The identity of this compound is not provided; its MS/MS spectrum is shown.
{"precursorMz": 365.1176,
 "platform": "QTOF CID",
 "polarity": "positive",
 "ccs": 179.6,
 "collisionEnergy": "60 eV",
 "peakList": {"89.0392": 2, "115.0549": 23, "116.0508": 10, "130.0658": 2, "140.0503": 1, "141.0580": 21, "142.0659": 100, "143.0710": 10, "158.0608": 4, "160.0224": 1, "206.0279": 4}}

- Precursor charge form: [M+H]+
- Formula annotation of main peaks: 206.0279 C10H8NO2S+, 142.0659 C10H8N+
- What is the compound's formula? C17H20N2O5S
- What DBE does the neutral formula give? 9
- Putative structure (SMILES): Cc1ccc2cccnc2c1S(=O)(=O)NCC1(C(=O)O)CCOCC1
- Identity: 4-[(7-methylquinoline-8-sulfonamido)methyl]oxane-4-carboxylic acid
